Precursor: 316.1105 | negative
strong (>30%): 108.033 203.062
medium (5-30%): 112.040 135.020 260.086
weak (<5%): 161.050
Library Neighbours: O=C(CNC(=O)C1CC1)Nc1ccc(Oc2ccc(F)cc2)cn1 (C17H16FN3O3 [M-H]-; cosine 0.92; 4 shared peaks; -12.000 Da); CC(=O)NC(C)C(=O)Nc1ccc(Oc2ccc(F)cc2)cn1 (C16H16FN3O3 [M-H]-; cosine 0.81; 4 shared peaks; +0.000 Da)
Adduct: [M-H]-
Formula: C16H16FN3O3
Precursor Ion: C16H15FN3O3-
Fragments: 260.086 C13H11FN3O2-; 135.020 C6H3N2O2-; 112.040 C5H6NO2-; 108.033 C5H4N2O-
Smiles: CCC(=O)NCC(=O)Nc1ccc(Oc2ccc(F)cc2)cn1
Instrument: Bruker timsTOF Pro 2
Collision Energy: 40 eV
Ccs: 193.6
